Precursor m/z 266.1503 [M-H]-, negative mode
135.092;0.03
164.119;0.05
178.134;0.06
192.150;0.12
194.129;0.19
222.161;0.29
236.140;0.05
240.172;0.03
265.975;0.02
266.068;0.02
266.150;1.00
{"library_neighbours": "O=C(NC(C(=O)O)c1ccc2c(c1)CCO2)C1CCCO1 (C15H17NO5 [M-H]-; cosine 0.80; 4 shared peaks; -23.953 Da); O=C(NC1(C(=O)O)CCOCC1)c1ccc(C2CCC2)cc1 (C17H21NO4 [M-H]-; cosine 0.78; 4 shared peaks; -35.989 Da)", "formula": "C13H21N3O3", "fragments": "236.140 C12H18N3O2-; 222.161 C12H20N3O-; 194.129 C10H16N3O-; 192.150 C11H18N3-; 178.134 C10H16N3-; 164.119 C9H14N3-", "groups": "carboxylic acid, alcohol, pyrimidine", "smiles": "CCN(CCO)c1cc(C(C)(C)C)nc(C(=O)O)n1", "instrument": "Orbitrap ID-X", "collision_energy": "NCE 20"}
